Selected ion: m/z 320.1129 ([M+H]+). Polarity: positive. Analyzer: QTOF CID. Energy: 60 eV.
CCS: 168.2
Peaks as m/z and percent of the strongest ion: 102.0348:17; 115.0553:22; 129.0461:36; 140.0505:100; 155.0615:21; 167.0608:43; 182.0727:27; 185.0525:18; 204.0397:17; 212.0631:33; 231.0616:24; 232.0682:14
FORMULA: C15H12F3N5
GROUPS: benzene ring; pyrazole; pyrimidine; trifluoromethyl
NAME: 4-[3-(1H-pyrazol-1-yl)azetidin-1-yl]-2-(trifluoromethyl)quinazoline
SMILES: FC(F)(F)c1nc(N2CC(n3cccn3)C2)c2ccccc2n1
